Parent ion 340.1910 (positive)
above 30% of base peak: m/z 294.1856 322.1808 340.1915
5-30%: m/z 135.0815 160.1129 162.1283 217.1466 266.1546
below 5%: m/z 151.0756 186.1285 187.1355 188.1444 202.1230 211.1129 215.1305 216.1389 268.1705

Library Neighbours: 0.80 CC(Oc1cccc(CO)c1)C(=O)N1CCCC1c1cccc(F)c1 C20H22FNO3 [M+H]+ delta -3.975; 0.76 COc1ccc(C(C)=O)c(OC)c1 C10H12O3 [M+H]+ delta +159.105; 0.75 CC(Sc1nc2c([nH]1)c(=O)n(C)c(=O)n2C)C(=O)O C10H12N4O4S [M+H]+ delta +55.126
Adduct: [M+H]+
Formula: C21H25NO3
Precursor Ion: C21H26NO3+
Fragments: 322.1808 C21H24NO2+; 294.1856 C20H24NO+; 160.1129 C11H14N+
Smiles: CC(Oc1cccc(CO)c1)C(=O)N1CCC(c2ccccc2)CC1
Instrument: Bruker timsTOF Pro 2
Collision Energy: 20 eV
Ccs: 189.2
